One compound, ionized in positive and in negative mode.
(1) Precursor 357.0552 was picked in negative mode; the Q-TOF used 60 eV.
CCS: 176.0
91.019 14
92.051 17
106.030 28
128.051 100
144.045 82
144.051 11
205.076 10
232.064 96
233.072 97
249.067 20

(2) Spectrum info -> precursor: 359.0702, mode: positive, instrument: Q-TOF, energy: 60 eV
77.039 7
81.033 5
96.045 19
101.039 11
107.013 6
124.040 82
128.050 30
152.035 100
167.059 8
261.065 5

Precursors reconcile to 358.0625 from 357.0552 as [M-H]-; 358.0629 from 359.0702 as [M+H]+.
formula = C17H14N2O5S
fragments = from the [M+H]+ precursor, 152.035 C7H6NO3+; 128.050 C9H6N+; 124.040 C6H6NO2+; 101.039 C8H5+; 77.039 C6H5+
name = 4-methoxy-3-(quinoline-8-sulfonamido)benzoic acid
smiles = COc1ccc(C(=O)O)cc1NS(=O)(=O)c1cccc2cccnc12
